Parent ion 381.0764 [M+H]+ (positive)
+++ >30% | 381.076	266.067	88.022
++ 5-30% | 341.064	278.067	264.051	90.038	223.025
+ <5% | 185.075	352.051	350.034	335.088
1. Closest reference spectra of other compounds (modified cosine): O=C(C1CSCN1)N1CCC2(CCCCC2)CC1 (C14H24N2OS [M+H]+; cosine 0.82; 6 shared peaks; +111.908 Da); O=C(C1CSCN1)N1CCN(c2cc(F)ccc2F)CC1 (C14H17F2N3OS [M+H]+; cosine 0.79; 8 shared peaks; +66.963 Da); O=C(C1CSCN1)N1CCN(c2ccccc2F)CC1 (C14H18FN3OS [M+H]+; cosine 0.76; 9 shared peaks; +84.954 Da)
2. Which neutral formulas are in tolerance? C14H16ClF3N4OS (+1.5 ppm), C15H19Cl2FN2O4 (-3.9 ppm), C10H17N6O6PS (+6.1 ppm), C13H12N6O8 (-6.7 ppm), C14H16N6O3S2 (-9.0 ppm); 186 CHNOPSFCl formulas within 10 ppm
3. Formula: C14H16ClF3N4OS
4. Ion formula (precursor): C14H17ClF3N4OS+
5. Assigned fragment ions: 341.064 C14H15ClFN4OS+, 278.067 C11H12ClF3N3+, 266.067 C10H12ClF3N3+, 264.051 C10H10ClF3N3+, 223.025 C8H7ClF3N2+, 185.075 C8H13N2OS+, 90.038 C3H8NS+, 88.022 C3H6NS+
6. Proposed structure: O=C(C1CSCN1)N1CCN(c2ncc(C(F)(F)F)cc2Cl)CC1
7. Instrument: Bruker timsTOF Pro 2
8. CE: 20 eV
9. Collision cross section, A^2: 187.8
